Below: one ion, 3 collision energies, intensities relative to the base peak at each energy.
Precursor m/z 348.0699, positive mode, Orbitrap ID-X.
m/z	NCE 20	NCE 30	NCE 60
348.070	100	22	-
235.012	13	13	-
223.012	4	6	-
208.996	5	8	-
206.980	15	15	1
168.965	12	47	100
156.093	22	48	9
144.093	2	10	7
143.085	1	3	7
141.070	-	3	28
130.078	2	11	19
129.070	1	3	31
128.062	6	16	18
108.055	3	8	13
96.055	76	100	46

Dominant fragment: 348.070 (C16H19BrN3O+) at low energy, 168.965 (C7H6Br+) at high energy.
What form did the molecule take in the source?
[M+H]+
What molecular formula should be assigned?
C16H18BrN3O
Identify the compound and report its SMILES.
Brc1cccc(C2(CNc3ncccn3)CCOCC2)c1
